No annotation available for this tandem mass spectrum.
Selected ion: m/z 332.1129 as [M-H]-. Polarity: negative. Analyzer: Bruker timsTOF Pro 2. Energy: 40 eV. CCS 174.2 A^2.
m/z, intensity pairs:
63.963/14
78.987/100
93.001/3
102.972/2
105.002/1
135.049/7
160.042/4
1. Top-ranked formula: C15H21F2NO3S
2. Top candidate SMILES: CCC(NC(=O)CS(=O)(=O)CC(C)C)c1ccc(F)cc1F
